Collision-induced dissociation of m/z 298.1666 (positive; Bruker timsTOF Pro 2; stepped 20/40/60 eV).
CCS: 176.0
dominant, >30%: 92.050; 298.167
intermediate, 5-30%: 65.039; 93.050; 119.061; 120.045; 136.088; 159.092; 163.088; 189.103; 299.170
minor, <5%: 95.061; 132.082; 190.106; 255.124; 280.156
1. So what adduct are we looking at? [M+H]+
2. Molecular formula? C16H19N5O
3. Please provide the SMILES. Cc1cccc(C(=O)N2CCN(c3ccnc(C)n3)CC2)n1
4. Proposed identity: 2-methyl-4-[4-(6-methylpyridine-2-carbonyl)piperazin-1-yl]pyrimidine
